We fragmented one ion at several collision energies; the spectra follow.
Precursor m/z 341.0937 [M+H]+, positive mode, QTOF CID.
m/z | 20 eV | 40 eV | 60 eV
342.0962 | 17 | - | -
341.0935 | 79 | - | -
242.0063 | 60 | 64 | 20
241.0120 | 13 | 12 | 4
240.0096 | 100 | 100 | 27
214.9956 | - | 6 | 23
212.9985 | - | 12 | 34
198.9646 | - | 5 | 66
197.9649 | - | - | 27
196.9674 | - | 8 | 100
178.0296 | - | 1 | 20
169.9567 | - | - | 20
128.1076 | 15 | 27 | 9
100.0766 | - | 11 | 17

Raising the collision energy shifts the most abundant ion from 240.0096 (C10H8Cl2N3+) to 196.9674 (C8H3Cl2N2+).
{"formula": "C15H18Cl2N4O", "smiles": "C1CCOCCN1CCNc1cnc2cc(Cl)c(Cl)cc2n1"}
